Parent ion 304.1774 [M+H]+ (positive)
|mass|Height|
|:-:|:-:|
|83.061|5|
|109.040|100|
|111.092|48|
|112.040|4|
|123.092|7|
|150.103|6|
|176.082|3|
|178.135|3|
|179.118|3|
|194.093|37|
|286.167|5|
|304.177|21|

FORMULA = C15H21N5O2
SMILES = Cc1nn(C)c(C)c1C1OCCC1NC(=O)c1ccnn1C
NAME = 1-methyl-N-[(2R,3S)-2-(1,3,5-trimethyl-1H-pyrazol-4-yl)oxolan-3-yl]-1H-pyrazole-5-carboxamide
INSTRUMENT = Bruker timsTOF Pro 2
COLLISION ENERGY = 20/40/60 eV combined
CCS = 172.7
